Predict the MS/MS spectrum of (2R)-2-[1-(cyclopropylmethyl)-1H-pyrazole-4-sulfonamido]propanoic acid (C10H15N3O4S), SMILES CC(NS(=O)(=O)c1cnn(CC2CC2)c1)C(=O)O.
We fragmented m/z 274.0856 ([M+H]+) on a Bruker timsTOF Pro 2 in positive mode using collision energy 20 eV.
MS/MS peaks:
  174.034/1000 <C5H8N3O2S+>
  274.085/309 <C10H16N3O4S+>
  228.080/115 <C9H14N3O2S+>
  130.992/68 <C3H3N2O2S+>
  176.033/32
  220.038/24 <C6H10N3O4S+>
  185.041/23
